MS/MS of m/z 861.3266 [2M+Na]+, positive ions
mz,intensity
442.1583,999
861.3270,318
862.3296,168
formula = C19H20F3N7O
instrument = Bruker timsTOF Pro 2
collision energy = 20 eV
ccs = 268.8
